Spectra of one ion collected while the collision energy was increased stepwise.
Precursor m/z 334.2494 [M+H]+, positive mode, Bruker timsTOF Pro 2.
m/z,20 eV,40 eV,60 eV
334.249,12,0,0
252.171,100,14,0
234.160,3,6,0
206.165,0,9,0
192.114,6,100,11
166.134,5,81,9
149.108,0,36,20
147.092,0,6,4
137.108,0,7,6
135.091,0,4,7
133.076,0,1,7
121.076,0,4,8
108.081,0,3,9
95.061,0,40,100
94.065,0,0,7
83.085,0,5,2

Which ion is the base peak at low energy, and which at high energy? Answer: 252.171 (C13H22N3O2+) and 95.061 (C5H7N2+), respectively.
{"fragments": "252.171 C13H22N3O2+; 192.114 C10H14N3O+; 166.134 C9H16N3+; 149.108 C9H13N2+; 95.061 C5H7N2+", "formula": "C19H31N3O2", "smiles": "CCC(OC1CCCCC1)C(=O)N1CCC(Cc2cnn(C)c2)C1"}
